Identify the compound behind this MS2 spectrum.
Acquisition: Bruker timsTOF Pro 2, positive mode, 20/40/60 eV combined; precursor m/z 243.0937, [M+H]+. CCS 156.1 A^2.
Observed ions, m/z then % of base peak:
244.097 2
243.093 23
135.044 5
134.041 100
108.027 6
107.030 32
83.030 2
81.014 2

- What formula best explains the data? C14H11FN2O
- Proposed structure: Cc1ccn(Cc2ccc(C#N)cc2F)c(=O)c1
